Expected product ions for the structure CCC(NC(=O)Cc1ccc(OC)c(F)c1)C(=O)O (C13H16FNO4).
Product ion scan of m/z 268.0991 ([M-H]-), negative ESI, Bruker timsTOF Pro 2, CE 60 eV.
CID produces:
- 102.0565 (100)
- 124.0332 (6)
- 124.0386 (6)
Collision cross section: 167.6
